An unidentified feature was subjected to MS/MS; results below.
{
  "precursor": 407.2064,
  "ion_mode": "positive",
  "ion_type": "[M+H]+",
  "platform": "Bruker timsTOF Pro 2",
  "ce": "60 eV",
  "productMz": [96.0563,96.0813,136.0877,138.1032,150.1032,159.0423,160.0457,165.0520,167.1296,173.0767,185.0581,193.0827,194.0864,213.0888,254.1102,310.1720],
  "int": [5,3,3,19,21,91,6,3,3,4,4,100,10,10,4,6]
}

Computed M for [M+H]+: 407.2064 - 1.0073 = 406.1991
Accurate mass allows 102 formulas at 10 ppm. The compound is C21H25F3N4O (+2.7 ppm, 10 rings plus double bonds).
Annotated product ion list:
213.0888 C12H12F3+, loss of C9H14N4O
193.0827 C12H11F2+, loss of C9H15FN4O
185.0581 C10H8F3+, loss of C11H18N4O
159.0423 C8H6F3+, loss of C13H20N4O
Matched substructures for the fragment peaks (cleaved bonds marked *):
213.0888 *C1(c2cccc(C(F)(F)F)c2)CCCC1
So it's O=C(NCc1nnc2n1CCCCC2)C1(c2cccc(C(F)(F)F)c2)CCCC1, which fits C21H25F3N4O.
